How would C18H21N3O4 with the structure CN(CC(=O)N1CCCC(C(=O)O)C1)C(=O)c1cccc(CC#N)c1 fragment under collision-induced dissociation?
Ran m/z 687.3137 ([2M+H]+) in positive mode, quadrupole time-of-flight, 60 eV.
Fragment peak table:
Mz 120.0578 Int 2
Mz 140.1082 Int 14 C8H14NO+
Mz 144.0447 Int 100 C9H6NO+
Mz 188.0891 Int 27
Mz 215.0831 Int 66 C12H11N2O2+
CCS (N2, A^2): 238.1
